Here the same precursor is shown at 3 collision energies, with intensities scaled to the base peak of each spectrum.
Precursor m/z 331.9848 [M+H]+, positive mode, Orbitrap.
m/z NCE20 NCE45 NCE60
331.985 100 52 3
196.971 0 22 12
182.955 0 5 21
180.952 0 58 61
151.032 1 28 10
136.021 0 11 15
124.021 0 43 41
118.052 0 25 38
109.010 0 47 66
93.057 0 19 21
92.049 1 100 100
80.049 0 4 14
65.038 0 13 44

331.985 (C14H11BrN3S+) dominates at low energy and 92.049 (C6H6N+) at high energy.
{"formula": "C14H10BrN3S", "smiles": "Brc1ccc(-c2nnc(Nc3ccccc3)s2)cc1", "name": "5-(4-bromophenyl)-N-phenyl-1,3,4-thiadiazol-2-amine"}
